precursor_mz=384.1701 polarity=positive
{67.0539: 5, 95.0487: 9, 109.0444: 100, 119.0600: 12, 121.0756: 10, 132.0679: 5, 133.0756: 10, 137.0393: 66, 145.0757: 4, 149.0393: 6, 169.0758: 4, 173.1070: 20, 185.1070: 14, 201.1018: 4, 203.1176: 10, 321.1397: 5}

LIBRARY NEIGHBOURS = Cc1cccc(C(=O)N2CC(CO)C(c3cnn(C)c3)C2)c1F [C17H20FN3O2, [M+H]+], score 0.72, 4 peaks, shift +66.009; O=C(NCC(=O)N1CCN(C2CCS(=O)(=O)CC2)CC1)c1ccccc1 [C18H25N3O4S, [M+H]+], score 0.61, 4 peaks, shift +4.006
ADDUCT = [M+H]+
FORMULA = C21H22FN3O3
DIAGNOSTIC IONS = 109.0444 = fluorobenzyl
SMILES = NC(=O)C1CCN(c2ccccc2NC(=O)C2Cc3cc(F)ccc3O2)CC1
INSTRUMENT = Orbitrap ID-X
COLLISION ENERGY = 60% (normalized)
